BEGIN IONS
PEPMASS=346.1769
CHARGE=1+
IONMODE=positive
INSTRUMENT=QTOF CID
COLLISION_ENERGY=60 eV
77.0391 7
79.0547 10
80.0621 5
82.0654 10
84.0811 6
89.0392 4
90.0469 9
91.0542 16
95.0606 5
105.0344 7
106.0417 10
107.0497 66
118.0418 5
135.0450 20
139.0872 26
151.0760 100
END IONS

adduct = [M+H]+
formula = C18H23N3O4
smiles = c1cc(CC(=O)N2CCCC(c3nc(C)no3)C2)cc(OC)c1OC
